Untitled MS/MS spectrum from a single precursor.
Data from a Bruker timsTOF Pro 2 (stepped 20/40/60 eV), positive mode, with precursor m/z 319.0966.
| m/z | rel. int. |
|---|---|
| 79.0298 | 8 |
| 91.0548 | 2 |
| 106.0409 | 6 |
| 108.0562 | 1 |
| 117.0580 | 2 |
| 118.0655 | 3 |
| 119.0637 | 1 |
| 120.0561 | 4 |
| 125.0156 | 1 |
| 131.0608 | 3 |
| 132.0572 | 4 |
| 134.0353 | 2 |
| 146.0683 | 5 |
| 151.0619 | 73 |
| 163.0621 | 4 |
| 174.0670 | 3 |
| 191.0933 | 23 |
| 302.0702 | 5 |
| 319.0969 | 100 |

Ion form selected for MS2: [M+H]+
Deduce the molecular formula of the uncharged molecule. C15H15ClN4O2
Can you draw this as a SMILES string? NC(=O)c1ccc(N2CCC(Oc3cccc(Cl)c3)C2)nn1
